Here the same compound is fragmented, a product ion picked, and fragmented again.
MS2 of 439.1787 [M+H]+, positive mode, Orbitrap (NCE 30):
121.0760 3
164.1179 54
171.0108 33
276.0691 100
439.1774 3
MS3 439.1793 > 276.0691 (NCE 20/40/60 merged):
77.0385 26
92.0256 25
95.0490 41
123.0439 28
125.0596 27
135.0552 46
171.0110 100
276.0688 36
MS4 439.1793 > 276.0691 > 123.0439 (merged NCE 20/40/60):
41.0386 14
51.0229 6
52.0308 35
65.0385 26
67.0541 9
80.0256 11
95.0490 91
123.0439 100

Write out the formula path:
C23H27N4O3S+ -(C9H13N3)-> C14H14NO3S+
1. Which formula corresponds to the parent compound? C23H26N4O3S
2. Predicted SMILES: COc1ccc(S(=O)(=O)Nc2ccc(CN3CCN(c4ccccn4)CC3)cc2)cc1
